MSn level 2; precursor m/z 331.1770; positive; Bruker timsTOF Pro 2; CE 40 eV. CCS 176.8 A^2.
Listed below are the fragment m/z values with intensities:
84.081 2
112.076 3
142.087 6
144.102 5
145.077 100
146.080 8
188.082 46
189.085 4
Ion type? [M+H]+. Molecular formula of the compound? C17H22N4O3. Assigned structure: COC(=O)C1CCCN(C(=O)NCc2nc3ccccc3n2C)C1.
